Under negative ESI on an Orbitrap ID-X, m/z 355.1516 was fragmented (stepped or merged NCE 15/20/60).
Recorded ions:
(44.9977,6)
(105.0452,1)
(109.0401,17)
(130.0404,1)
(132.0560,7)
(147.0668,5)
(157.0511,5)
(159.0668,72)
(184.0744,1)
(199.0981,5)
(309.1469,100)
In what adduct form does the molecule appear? [M+HCOO]-
Which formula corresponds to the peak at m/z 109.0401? C5H5N2O-
Give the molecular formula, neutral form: C16H18N6O
Calc. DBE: 11
Tentative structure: Cc1ccc(=O)n(CC2CN(c3ncnc4cc(C)[nH]c34)C2)n1
Proper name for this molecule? 6-methyl-2-[(1-{6-methyl-5H-pyrrolo[3,2-d]pyrimidin-4-yl}azetidin-3-yl)methyl]-2,3-dihydropyridazin-3-one
